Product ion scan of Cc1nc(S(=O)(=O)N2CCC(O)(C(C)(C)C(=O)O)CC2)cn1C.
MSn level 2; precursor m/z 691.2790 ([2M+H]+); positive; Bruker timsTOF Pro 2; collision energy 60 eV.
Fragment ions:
346.1432:14[C14H24N3O5S+] 328.1328:100[C14H22N3O4S+] 284.1427:6[C13H22N3O2S+] 282.1272:13[C13H20N3O2S+] 188.0497:47 176.0492:6 161.0392:19 159.0235:13 143.0281:6[C5H7N2OS+] 123.1048:30[C8H13N+] 122.0967:15[C8H12N+] 108.0806:3
